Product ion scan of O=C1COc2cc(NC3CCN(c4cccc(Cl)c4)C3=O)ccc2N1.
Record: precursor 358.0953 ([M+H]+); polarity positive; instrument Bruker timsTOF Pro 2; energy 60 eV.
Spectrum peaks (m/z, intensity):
abundant (30-100%)	135.057; 136.064; 164.059; 140.027 [C7H7ClN+]
less abundant (5-30%)	94.054 [C5H6N2+]; 80.051 [C5H6N+]; 108.069 [C6H8N2+]; 95.037; 123.056 [C6H7N2O+]; 121.040 [C6H5N2O+]; 95.061 [C5H7N2+]; 191.082; 111.001 [C6H4Cl+]; 105.058 [C7H7N+]
low abundance (0-5%)	104.050 [C7H6N+]; 163.087 [C9H11N2O+]
CCS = 191.8
